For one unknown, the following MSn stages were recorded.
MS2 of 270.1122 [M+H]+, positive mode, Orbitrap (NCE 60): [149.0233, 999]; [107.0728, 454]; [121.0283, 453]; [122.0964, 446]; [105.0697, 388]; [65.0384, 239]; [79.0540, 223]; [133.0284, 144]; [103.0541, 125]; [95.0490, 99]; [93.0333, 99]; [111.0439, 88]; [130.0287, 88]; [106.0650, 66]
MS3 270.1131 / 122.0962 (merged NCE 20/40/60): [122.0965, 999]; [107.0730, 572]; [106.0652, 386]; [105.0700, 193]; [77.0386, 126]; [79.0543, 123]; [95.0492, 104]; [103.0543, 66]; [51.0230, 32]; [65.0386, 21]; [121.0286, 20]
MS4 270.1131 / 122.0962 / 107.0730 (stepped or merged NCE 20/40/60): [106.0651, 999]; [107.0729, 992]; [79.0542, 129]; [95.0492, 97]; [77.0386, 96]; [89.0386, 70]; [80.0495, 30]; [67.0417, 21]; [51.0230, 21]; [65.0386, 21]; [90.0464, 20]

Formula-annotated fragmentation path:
C16H16NO3+, minus C8H4O3 gives C8H12N+, minus CH3 gives C7H9N+
Elemental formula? C16H15NO3. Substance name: Ftaxilide. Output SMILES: c1ccc(C(=O)O)c(C(=O)Nc2c(C)cccc2C)c1.
